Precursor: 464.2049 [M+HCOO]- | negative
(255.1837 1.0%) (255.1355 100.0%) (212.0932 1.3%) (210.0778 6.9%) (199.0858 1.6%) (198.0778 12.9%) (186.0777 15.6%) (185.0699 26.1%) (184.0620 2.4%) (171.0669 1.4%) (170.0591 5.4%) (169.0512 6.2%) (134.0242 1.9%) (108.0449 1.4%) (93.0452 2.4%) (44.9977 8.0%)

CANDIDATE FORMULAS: C22H33N3OS2 (+0.5 ppm), C22H25N7O2 (-0.7 ppm), C19H31F6NS (-3.4 ppm); 57 CHNOPSFCl formulas within 5 ppm
FORMULA: C22H25N7O2
PRECURSOR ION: C23H26N7O4-
SMILES: CCOc1ccccc1NC(=O)N1CCN(c2ccc(Nc3cccnc3)nn2)CC1
INSTRUMENT: Orbitrap ID-X
COLLISION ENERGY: NCE 60
